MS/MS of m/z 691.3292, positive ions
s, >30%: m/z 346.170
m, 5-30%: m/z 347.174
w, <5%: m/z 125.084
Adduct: [2M+H]+
Formula: C17H23N5OS
Rdbe: 9
Smiles: CSCCc1ccccc1NC(=O)C1Cn2c(C)nnc2CN1C
Instrument: Bruker timsTOF Pro 2
Collision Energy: 40 eV
Ccs: 254.1
